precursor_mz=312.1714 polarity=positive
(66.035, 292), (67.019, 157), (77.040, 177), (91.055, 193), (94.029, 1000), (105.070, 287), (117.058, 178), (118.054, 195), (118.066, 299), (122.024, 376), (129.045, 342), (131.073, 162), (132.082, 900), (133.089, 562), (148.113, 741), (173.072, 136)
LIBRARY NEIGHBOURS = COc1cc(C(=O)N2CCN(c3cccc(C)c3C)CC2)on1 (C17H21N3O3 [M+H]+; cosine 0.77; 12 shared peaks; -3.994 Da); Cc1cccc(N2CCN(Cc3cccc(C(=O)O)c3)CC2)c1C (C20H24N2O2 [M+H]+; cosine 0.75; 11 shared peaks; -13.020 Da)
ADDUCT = [M+H]+
NEUTRAL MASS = 311.1634
FORMULA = C18H21N3O2
SMILES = c1ccc(N2CCN(C(=O)c3cc[nH]c(=O)c3)CC2)c(C)c1C
NAME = 4-[4-(2,3-dimethylphenyl)piperazine-1-carbonyl]-1,2-dihydropyridin-2-one
INSTRUMENT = Bruker timsTOF Pro 2
COLLISION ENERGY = 60 eV
CCS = 181.2
